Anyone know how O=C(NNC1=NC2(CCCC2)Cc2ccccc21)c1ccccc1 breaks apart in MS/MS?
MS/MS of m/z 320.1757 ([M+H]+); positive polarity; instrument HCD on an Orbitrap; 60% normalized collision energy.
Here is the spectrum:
<mzs>105.0331 165.0696 95.0488 167.0854 182.0962 167.0722 119.0600 77.0382 234.1023 82.0647 137.0705 302.1655 171.0914 131.0601 156.0801 155.0851</mzs>
<intensities>1000 236 170 127 121 108 89 86 78 67 56 40 39 36 34 31</intensities>
